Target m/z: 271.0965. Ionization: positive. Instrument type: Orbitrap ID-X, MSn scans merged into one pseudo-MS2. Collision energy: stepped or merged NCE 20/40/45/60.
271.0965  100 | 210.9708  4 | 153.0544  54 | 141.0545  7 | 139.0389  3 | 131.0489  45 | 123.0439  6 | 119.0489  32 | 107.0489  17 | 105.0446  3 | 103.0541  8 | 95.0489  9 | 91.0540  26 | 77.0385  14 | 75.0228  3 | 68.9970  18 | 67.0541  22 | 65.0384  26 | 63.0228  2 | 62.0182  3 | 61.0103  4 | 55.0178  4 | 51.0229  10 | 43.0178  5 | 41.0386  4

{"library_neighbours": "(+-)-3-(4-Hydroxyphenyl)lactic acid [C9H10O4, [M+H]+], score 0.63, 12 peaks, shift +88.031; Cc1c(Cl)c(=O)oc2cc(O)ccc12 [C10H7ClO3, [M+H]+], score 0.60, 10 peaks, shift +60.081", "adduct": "[M+H-H2O]+", "neutral_mass": "288.0998", "formula": "C16H16O5", "diagnostic_ions": "107.0489 = hydroxybenzyl; 91.0540 = benzyl/tropylium; 77.0385 = phenyl", "np_class": "Shikimates and Phenylpropanoids; Flavonoids; Chalcones", "groups": "ketone, phenol, methoxy, benzene ring", "smiles": "COc1cc(O)cc(O)c1CCC(=O)c1ccc(O)cc1", "name": "Loureirin D", "reported_from": "Dracaena cochinchinensis"}
